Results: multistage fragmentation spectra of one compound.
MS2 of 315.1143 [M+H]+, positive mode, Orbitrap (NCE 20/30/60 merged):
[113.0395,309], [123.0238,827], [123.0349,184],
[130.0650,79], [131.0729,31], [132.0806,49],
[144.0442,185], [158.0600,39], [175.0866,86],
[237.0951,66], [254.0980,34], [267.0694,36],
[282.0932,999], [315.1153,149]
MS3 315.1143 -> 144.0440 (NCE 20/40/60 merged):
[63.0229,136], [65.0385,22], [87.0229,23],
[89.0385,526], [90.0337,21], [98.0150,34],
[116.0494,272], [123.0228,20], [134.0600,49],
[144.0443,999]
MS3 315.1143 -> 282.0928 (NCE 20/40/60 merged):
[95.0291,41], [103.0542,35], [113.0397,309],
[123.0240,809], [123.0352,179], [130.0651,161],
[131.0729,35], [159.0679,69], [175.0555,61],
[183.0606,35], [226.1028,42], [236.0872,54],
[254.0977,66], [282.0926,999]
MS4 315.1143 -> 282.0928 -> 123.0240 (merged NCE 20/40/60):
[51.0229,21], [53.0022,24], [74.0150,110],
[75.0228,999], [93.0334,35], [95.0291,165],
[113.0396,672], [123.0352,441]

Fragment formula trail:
C17H16FN2O3+ -(H3NO)-> C17H13FNO2+ -(C10H9NO)-> C7H4FO+
Question: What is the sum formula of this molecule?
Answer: C17H15FN2O3
Question: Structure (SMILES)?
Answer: C(=O)(C=Cc1cc(C=CC(=O)NO)n(C)c1)c1cccc(F)c1
